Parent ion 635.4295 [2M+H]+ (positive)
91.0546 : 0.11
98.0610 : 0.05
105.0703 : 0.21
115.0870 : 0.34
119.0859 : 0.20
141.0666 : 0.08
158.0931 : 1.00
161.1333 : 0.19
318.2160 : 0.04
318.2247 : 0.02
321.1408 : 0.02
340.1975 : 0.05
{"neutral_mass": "317.2103", "formula": "C18H27N3O2", "fragments": "161.1333 C12H17+, 158.0931 C6H12N3O2+, 115.0870 C5H11N2O+", "groups": "lactam; urea; benzene ring", "smiles": "C(C)C(CC)C(NC(=O)NCC1CCC(=O)N1)c1ccccc1", "instrument": "Bruker timsTOF Pro 2", "collision_energy": "40 eV", "ccs": "254.7"}
